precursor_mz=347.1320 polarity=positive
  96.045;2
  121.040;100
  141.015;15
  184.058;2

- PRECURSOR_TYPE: [M+H]+
- Formula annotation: C17H16F2N4O2
- What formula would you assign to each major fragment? 141.015 C7H3F2O+; 121.040 C6H5N2O+
- Ring/double-bond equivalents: 11
- Notes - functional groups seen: amide, urea, benzene ring, pyridine, piperazine, aryl fluoride
- Compound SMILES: O=C(Nc1ccncc1)N1CCN(C(=O)c2ccc(F)cc2F)CC1
- Instrument: Bruker timsTOF Pro 2
- Collision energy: 40 eV
- Collision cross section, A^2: 178.2
